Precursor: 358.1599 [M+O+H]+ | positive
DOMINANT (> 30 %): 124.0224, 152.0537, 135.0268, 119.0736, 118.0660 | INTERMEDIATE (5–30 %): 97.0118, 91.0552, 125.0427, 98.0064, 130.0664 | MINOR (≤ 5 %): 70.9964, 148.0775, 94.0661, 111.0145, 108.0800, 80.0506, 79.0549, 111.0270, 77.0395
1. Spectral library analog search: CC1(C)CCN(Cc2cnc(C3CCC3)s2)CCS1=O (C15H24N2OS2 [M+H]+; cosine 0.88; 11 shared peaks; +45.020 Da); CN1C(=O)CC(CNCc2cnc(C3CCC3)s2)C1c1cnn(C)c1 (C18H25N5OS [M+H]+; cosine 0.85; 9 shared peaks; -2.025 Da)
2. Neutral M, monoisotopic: 341.1562
3. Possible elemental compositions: C18H28ClNOS (-0.9 ppm), C19H23N3OS (+4.5 ppm), C11H27N5O3S2 (+6.4 ppm); 42 CHNOPSFCl formulas within 10 ppm
4. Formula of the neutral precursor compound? C19H23N3OS
5. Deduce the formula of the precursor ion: C19H24N3O2S+
6. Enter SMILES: CNC(=O)C1Cc2ccccc2CN1Cc1cnc(C2CCC2)s1
7. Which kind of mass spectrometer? Bruker timsTOF Pro 2
8. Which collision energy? 40 eV
